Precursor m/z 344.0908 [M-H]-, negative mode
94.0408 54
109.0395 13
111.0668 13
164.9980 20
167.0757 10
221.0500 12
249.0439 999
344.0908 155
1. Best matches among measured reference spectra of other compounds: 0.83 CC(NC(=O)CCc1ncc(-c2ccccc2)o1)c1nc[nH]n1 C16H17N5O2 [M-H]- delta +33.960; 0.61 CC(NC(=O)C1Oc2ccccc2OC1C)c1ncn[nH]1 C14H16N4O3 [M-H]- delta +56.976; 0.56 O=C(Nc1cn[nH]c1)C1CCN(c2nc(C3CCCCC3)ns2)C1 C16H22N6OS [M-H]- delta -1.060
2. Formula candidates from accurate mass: C12H14F3N7S (-0.8 ppm), C16H16ClN5O2 (-3.4 ppm), C15H21FNO3PS (+4.9 ppm), C15H10F3N7 (+9.0 ppm); 81 CHNOPSFCl formulas within 10 ppm
3. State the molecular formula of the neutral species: C16H16ClN5O2
4. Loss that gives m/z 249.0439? C4H5N3
5. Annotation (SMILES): C(C)(NC(=O)CCc1ncc(-c2ccc(Cl)cc2)o1)c1nc[nH]n1
6. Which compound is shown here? 3-[5-(4-chlorophenyl)-1,3-oxazol-2-yl]-N-[1-(1H-1,2,4-triazol-3-yl)ethyl]propanamide
7. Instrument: Bruker timsTOF Pro 2
8. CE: stepped 20/40/60 eV
9. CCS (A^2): 189.4
